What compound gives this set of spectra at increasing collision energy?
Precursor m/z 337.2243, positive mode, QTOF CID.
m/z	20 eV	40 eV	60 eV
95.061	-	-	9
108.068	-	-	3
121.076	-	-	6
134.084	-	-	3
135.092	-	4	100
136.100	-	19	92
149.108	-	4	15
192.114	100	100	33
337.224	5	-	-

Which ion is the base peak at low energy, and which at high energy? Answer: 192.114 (C10H14N3O+) and 135.092 (C8H11N2+), respectively.
Q: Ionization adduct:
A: [M+H]+
Q: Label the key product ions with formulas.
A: 192.114 C10H14N3O+, 149.108 C9H13N2+, 136.100 C8H12N2+, 135.092 C8H11N2+
Q: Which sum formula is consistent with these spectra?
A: C17H28N4O3
Q: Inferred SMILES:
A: CCOCC1CN(C(=O)NCC2CCCn3cc(C)nc32)CCO1
